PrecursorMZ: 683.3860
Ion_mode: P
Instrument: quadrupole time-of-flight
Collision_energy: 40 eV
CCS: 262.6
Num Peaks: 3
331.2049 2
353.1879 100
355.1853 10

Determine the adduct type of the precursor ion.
[2M+Na]+
Give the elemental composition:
C16H30N2O3S
What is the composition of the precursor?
C32H60N4NaO6S2+
In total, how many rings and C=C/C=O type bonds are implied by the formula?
3
